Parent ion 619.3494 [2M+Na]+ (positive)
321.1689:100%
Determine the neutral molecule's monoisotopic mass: 298.1794. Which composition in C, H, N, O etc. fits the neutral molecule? C17H22N4O. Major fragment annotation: 321.1689 C17H22N4NaO+. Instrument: Bruker timsTOF Pro 2. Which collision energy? 20 eV. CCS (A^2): 241.1.
